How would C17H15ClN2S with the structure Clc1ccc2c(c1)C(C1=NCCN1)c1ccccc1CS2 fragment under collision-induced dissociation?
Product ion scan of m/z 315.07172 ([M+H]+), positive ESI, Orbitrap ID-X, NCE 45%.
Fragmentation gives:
    m/z (Th)    Abundance   annotation
--------------------------------------
    44.04957           21       C2H6N+
   210.05017           13     C14H10S+
   212.03903           51     C14H9Cl+
   213.04678            9    C14H10Cl+
   222.05017            4     C15H10S+
   245.01888          100   C14H10ClS+
   270.01437            3   C15H9ClNS+
   315.07211           11 C17H16ClN2S+
